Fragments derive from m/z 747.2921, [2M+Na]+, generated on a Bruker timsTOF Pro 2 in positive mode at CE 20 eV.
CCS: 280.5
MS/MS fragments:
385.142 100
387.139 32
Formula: C18H23ClN4O2
